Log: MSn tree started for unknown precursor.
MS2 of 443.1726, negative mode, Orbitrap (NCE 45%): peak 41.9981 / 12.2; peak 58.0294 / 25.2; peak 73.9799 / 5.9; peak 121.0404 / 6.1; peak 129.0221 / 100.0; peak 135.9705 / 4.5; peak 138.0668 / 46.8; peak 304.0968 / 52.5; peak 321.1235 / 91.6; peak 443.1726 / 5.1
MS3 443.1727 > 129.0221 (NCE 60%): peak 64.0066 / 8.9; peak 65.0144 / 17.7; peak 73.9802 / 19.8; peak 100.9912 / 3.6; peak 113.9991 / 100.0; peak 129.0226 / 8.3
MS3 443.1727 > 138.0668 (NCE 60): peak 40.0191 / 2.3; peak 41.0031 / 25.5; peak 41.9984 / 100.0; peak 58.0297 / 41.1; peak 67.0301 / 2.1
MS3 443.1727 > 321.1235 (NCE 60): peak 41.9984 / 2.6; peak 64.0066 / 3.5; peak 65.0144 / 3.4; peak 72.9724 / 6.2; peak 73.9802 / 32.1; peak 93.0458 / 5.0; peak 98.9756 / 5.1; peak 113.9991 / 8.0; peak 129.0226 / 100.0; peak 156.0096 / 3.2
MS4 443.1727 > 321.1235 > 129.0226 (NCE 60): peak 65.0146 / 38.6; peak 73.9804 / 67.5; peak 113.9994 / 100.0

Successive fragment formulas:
C20H24ClN8O2- -(C15H18N6O2)-> C5H6ClN2-
C20H24ClN8O2- -(C14H16ClN5O)-> C6H8N3O-
C20H24ClN8O2- -(C6H6N2O)-> C14H18ClN6O- -(C9H12N4O)-> C5H6ClN2-
What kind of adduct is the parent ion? [M-H]-. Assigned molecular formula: C20H25ClN8O2. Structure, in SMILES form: CCc1n[nH]c(C(=O)N2CC(NC(=O)CCc3cn[nH]c3)C(c3cnn(C)c3)C2)c1Cl.
